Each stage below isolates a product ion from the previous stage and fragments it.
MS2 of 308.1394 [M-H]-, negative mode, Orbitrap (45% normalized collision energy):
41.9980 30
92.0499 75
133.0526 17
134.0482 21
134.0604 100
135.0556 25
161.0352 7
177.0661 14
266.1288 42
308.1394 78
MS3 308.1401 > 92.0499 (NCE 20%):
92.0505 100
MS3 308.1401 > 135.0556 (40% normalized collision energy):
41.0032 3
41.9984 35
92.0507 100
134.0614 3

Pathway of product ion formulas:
C18H18N3O2- -(C12H12N2O2)-> C6H6N-
C18H18N3O2- -(C11H11NO)-> C7H7N2O-
1. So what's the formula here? C18H19N3O2
2. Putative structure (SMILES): CC(=O)Nc1ccc(C(=O)NCc2ccc(C3CC3)nc2)cc1
